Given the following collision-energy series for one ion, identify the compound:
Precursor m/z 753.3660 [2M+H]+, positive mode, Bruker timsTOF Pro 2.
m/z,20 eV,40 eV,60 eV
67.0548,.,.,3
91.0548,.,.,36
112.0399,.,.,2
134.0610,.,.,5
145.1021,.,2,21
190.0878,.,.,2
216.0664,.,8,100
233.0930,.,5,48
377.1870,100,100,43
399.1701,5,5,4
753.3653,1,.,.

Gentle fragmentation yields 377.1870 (C23H25N2O3+) as the main ion, while stronger fragmentation makes 216.0664 (C12H10NO3+) the main ion.
Q: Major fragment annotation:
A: 377.1870 C23H25N2O3+, 233.0930 C12H13N2O3+, 216.0664 C12H10NO3+, 145.1021 C11H13+, 91.0548 C7H7+
Q: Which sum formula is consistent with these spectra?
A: C23H24N2O3
Q: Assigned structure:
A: O=C(NCC1(c2ccccc2)CCC1)c1ccc(CN2C(=O)CCC2=O)cc1
